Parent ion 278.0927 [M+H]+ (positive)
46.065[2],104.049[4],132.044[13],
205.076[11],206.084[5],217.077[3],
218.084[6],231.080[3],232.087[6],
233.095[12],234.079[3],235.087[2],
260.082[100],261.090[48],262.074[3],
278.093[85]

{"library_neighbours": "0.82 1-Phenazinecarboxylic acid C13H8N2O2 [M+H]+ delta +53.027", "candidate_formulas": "C7H13FN7O2P (+0.7 ppm), C16H11N3O2 (+1.1 ppm), C9H11N9S (-1.4 ppm); 16 CHNOPSFCl formulas within 5 ppm", "formula": "C16H11N3O2", "fragments": "261.090 C16H11N3O+, 260.082 C16H10N3O+, 233.095 C15H11N3+, 232.087 C15H10N3+, 132.044 C8H6NO+", "neutral_losses": "H2O (water) to 260.082", "class": "Hydroxyindoles", "smiles": "O=Nc1c(-c2c(O)[nH]c3ccccc23)[nH]c2ccccc12", "name": "INDIRUBIN-3'-MONOXIME", "instrument": "Orbitrap ID-X", "collision_energy": "NCE 20/30/60 merged"}
